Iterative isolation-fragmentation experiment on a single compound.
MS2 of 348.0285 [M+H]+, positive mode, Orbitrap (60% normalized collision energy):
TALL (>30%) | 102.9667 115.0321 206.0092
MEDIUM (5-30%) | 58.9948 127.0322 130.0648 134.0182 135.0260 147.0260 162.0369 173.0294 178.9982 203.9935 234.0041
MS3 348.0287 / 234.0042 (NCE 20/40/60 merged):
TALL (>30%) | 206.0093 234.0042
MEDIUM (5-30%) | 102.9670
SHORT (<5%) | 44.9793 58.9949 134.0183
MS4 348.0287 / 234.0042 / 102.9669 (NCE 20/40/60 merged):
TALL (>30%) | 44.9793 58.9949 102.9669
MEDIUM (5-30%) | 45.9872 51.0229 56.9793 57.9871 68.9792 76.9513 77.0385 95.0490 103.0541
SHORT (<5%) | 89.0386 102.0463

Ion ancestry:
C15H14N3OS3+, minus C4H6N2S gives C11H8NOS2+
Which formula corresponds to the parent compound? C15H13N3OS3. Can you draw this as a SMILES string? C(Sc1nc(-c2ccccc2)cs1)C(=O)Nc1nc(C)cs1.
